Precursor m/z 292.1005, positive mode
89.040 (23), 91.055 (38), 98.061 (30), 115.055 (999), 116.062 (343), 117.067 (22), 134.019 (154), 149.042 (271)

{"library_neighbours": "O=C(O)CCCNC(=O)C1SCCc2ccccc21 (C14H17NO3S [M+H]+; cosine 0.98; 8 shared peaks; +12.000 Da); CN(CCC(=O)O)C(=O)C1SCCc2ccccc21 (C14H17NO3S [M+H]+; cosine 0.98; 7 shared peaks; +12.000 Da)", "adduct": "[M+H]+", "neutral_mass": "291.0929", "candidate_formulas": "C7H19ClFN5O2S (+0.1 ppm), C15H17NO3S (+1.1 ppm), C10H12F3N5O2 (-3.7 ppm); 31 CHNOPSFCl formulas within 10 ppm", "formula": "C15H17NO3S", "rdbe": "8", "smiles": "O=C(O)C1CCN(C(=O)C2SCCc3ccccc32)C1", "instrument": "Bruker timsTOF Pro 2", "collision_energy": "60 eV", "ccs": "161.3"}
